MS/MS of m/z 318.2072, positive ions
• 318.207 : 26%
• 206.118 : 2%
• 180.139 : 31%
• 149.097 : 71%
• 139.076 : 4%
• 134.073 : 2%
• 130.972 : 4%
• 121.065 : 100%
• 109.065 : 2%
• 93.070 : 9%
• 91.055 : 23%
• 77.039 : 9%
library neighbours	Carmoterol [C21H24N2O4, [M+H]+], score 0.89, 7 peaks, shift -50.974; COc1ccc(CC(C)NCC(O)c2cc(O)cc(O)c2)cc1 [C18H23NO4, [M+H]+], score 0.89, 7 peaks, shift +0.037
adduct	[M+H]+
neutral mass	317.1991
formula	C19H27NO3
name	N-[1-(4-methoxyphenyl)propan-2-yl]-N-methyl-6-oxaspiro[2.5]octane-1-carboxamide
smiles	c1cc(CC(C)N(C)C(=O)C2CC23CCOCC3)ccc1OC
instrument	Bruker timsTOF Pro 2
collision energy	stepped 20/40/60 eV
ccs	172.3
